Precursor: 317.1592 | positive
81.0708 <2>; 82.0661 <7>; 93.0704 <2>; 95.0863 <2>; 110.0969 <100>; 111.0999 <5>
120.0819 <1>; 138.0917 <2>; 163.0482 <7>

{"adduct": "[M+H]+", "candidate_formulas": "C13H26F2O4S (-0.2 ppm), C14H19F3N4O (+2.6 ppm), C16H28O2S2 (-3.6 ppm), C14H22F2N4S (-4.4 ppm), C10H26Cl2N6O (-8.2 ppm); 37 CHNOPSFCl formulas within 10 ppm", "formula": "C14H19F3N4O", "fragments": "163.0482 C6H6F3N2+; 110.0969 C7H12N+; 82.0661 C5H8N+", "smiles": "C(=O)(NCc1cc(C(F)(F)F)n(C)n1)C12CCCC1NCC2", "instrument": "Bruker timsTOF Pro 2", "collision_energy": "40 eV", "ccs": "175.4"}
